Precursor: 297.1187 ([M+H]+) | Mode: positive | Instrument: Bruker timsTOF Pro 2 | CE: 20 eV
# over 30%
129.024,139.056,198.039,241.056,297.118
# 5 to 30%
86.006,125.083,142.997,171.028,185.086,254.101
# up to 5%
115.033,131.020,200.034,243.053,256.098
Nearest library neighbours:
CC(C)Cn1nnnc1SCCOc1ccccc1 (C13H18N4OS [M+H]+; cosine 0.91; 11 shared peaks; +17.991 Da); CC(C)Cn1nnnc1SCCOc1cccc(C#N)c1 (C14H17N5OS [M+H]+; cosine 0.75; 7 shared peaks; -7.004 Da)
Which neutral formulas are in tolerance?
C12H16N4O5 (-2.2 ppm), C13H17FN4OS (+2.4 ppm), C15H15F3N2O (-7.5 ppm); 34 CHNOPSFCl formulas within 10 ppm
Give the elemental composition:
C13H17FN4OS
Can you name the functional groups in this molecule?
thioether, benzene ring, aryl fluoride
Give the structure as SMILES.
c1(SCCOc2ccccc2F)nnnn1CC(C)C
